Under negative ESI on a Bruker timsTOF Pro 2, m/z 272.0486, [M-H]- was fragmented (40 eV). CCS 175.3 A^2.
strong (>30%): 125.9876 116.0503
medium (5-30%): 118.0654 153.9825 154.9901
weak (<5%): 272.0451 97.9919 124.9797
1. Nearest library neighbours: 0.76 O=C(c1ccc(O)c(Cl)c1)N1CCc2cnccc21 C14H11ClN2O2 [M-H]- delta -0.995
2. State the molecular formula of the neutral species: C15H12ClNO2
3. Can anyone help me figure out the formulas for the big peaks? 125.9876 C6H3ClO-; 118.0654 C8H8N-; 116.0503 C8H6N-
4. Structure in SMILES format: O=C(c1ccc(O)c(Cl)c1)N1CCc2ccccc21
